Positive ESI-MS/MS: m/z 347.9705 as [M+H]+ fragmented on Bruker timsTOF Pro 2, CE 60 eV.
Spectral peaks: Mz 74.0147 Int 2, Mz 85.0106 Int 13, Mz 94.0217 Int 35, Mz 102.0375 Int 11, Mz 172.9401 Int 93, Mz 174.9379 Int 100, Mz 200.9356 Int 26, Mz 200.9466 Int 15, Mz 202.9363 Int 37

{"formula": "C12H11BrFNO3S", "smiles": "O=C(NC1(C(=O)O)CCSC1)c1cc(F)cc(Br)c1"}
